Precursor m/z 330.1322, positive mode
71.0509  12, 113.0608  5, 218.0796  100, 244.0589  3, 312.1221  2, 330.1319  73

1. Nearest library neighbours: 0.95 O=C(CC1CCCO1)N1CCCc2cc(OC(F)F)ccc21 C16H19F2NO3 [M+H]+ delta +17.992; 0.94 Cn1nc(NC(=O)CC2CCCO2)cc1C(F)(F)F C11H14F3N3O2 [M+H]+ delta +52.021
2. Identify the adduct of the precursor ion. [M+H]+
3. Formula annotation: C16H18F3NO3
4. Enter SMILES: O=C(CC1CCCO1)N1CCCc2cc(OC(F)(F)F)ccc21
5. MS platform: Bruker timsTOF Pro 2
6. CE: 20 eV
7. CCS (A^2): 173.3
